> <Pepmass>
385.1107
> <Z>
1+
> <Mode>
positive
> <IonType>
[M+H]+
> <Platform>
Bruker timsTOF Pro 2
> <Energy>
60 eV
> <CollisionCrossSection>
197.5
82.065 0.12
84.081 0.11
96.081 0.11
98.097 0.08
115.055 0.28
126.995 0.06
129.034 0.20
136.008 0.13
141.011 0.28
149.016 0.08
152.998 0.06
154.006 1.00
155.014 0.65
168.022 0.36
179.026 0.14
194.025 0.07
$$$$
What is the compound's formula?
C16H21ClN4O3S
Please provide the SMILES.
c1(S(=O)(=O)NCC2CCCNC2)cnn(-c2cc(Cl)ccc2OC)c1
